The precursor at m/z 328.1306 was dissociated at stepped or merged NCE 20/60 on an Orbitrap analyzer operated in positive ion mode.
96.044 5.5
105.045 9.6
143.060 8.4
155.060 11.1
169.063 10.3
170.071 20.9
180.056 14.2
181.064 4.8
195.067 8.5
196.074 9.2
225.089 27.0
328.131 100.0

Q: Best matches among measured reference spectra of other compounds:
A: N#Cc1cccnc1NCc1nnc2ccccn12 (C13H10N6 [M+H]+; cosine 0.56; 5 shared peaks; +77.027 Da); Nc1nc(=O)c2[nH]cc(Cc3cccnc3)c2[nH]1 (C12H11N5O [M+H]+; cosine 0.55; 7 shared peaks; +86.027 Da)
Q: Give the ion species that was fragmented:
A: [M+H]+
Q: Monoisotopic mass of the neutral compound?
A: 327.1232
Q: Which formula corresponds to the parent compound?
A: C18H13N7
Q: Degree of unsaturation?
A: 16
Q: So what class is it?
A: Pyrazoles
Q: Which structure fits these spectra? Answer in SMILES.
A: Nc1[nH]nc2nnc(-c3c(-c4ccccc4)nn4ccccc34)cc12
Q: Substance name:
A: 5-(2-Phenyl-pyrazolo[1,5-a]pyridin-3-yl)-1H-pyrazolo[3,4-c]pyridazin-3-ylamine
